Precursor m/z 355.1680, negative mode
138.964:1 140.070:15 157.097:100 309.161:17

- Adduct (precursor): [M+HCOO]-
- What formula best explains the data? C16H23FN2O3
- Any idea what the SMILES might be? C(=O)(NCCc1ccc(F)c(OC)c1)NC1CCCCC1O
- Which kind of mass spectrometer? Bruker timsTOF Pro 2
- Collision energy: 20/40 eV combined
- Collision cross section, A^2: 182.9
